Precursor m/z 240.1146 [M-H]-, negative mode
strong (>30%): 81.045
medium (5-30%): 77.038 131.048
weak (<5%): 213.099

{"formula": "C14H15N3O", "fragments": "81.045 C4H5N2-; 77.038 C6H5-", "groups": "amide, benzene ring, pyrazole", "smiles": "Cc1cc(C(=O)NC2CC2c2ccccc2)[nH]n1", "instrument": "Bruker timsTOF Pro 2", "collision_energy": "40 eV", "ccs": "164.5"}
